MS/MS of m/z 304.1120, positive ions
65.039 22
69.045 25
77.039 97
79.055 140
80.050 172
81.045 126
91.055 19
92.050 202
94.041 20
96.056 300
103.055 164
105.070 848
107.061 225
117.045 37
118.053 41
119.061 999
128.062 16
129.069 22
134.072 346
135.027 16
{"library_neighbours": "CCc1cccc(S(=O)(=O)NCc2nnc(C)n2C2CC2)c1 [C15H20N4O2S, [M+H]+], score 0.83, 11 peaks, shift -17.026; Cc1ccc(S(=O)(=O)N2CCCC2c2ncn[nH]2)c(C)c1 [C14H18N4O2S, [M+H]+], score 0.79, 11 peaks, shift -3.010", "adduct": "[M+H]+", "candidate_formulas": "C10H20F2NO5P (0.0 ppm), C23H13N (-0.3 ppm), C15H17N3O2S (+1.9 ppm), C12H19Cl2N5 (+9.8 ppm); 45 CHNOPSFCl formulas within 10 ppm", "formula": "C15H17N3O2S", "diagnostic_ions": "77.039 = phenyl", "groups": "sulfonamide; benzene ring; pyrazole; alkyne", "smiles": "C#CCn1cc(CNS(=O)(=O)c2ccccc2CC)cn1", "instrument": "Bruker timsTOF Pro 2", "collision_energy": "40 eV", "ccs": "175.8"}
